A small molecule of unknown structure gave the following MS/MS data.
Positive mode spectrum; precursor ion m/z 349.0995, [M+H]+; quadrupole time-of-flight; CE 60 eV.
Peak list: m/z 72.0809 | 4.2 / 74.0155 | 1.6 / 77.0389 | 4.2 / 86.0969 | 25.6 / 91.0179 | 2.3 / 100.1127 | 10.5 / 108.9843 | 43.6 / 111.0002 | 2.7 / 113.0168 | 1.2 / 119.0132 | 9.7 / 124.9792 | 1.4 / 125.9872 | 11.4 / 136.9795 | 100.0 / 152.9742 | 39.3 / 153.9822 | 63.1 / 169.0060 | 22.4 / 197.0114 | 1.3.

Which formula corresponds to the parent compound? C14H21ClN2O4S. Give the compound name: methyl 2-chloro-4-{[2-(diethylamino)ethyl]sulfamoyl}benzoate. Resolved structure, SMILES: CCN(CC)CCNS(=O)(=O)c1ccc(C(=O)OC)c(Cl)c1.
